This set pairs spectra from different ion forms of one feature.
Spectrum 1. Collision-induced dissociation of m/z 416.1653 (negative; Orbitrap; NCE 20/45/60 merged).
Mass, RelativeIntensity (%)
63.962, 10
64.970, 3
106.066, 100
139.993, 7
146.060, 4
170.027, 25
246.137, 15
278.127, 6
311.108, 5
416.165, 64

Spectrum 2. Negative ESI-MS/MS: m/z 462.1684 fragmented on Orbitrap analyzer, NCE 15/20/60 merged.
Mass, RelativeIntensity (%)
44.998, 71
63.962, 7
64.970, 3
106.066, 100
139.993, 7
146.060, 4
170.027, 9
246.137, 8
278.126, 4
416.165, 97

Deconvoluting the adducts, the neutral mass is 417.1726 from 416.1653 as [M-H]-, 417.1702 from 462.1684 as [M+HCOO]-.
FORMULA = C21H27N3O4S
FRAGMENTS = from the [M+HCOO]- precursor, 416.165 C21H26N3O4S-; 170.027 C7H8NO2S-; 146.060 C9H8NO-; 106.066 C7H8N-; 63.962 O2S-
SMILES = c1ccc(N(C)S(=O)(=O)c2cccc(C(=O)NCCN3CCOC(C)C3)c2)cc1
